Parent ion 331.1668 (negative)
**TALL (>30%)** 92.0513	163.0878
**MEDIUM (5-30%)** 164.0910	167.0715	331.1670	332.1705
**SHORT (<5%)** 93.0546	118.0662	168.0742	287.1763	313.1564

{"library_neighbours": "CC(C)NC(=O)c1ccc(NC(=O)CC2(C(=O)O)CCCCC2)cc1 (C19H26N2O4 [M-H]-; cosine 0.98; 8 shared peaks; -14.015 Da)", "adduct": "[M-H]-", "formula": "C18H24N2O4", "fragments": "313.1564 C18H21N2O3-; 287.1763 C17H23N2O2-; 167.0715 C9H11O3-; 163.0878 C9H11N2O-; 92.0513 C6H6N-", "neutral_losses": "H2O (water) to 313.1564, CO2 (carbon dioxide) to 287.1763", "groups": "carboxylic acid; amide; benzene ring", "smiles": "CCNC(=O)c1ccc(NC(=O)CC2(C(=O)O)CCCCC2)cc1", "name": "1-({[4-(ethylcarbamoyl)phenyl]carbamoyl}methyl)cyclohexane-1-carboxylic acid", "instrument": "Bruker timsTOF Pro 2", "collision_energy": "20/40/60 eV combined", "ccs": "189.2"}
